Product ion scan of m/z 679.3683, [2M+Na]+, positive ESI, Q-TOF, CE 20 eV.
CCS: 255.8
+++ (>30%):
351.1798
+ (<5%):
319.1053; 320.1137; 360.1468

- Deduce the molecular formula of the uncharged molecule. C18H24N4O2
